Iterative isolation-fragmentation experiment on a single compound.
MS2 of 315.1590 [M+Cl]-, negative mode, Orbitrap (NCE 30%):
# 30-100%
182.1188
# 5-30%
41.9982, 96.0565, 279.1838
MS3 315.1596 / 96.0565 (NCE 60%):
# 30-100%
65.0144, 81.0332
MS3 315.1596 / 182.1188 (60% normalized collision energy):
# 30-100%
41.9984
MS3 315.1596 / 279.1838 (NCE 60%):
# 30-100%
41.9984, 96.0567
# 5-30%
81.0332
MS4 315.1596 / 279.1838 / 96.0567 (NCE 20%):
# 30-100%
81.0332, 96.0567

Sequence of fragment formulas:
C14H24ClN4O2-, minus C10H18ClNO2 gives C4H6N3-
C14H24ClN4O2-, minus C4H8ClN3 gives C10H16NO2-
C14H24ClN4O2-, minus ClH gives C14H23N4O2-, minus C10H17NO2 gives C4H6N3-
FORMULA	C14H24N4O2
SMILES	Cn1nccc1NC(=O)NC(C)(CO)C1CCCCC1
